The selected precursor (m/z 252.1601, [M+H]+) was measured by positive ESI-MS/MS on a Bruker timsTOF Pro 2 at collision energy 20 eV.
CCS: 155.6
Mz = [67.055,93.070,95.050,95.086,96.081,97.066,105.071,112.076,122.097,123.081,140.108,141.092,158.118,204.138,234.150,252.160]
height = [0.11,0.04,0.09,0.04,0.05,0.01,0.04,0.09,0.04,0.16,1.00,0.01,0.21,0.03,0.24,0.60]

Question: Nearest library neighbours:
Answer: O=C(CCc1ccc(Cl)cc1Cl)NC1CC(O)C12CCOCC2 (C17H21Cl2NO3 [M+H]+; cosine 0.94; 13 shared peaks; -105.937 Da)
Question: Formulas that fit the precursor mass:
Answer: C14H21NO3 (+2.7 ppm), C12H23F2NS (+3.6 ppm), C9H22ClN5O (+6.1 ppm), C12H18FN5 (-7.2 ppm); 8 CHNOPSFCl formulas within 10 ppm
Question: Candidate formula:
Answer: C14H21NO3
Question: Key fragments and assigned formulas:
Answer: 234.150 C14H20NO2+, 158.118 C8H16NO2+, 140.108 C8H14NO+, 123.081 C8H11O+, 112.076 C6H10NO+, 96.081 C6H10N+, 95.050 C6H7O+, 67.055 C5H7+
Question: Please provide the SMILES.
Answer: O=C(NC1CC(O)C12CCOCC2)C1CC=CC1
